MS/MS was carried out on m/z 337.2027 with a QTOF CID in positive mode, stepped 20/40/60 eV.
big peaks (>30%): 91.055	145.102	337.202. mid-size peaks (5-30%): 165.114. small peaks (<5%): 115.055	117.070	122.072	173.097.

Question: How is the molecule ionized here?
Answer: [M+H]+
Question: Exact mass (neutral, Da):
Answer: 336.1950
Question: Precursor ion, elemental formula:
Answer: C20H25N4O+
Question: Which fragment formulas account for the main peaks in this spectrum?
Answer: 165.114 C8H13N4+; 145.102 C11H13+; 91.055 C7H7+
Question: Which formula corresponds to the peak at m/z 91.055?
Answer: C7H7+
Question: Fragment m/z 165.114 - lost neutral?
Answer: C12H12O
Question: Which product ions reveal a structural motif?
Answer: 91.055 = benzyl/tropylium
Question: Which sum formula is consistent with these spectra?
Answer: C20H24N4O
Question: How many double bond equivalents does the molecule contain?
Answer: 11
Question: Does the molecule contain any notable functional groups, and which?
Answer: amide; aniline nitrogen; benzene ring; piperazine
Question: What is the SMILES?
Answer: c1(N2CCN(C(=O)C3(Cc4ccccc4)CCC3)CC2)cccnn1
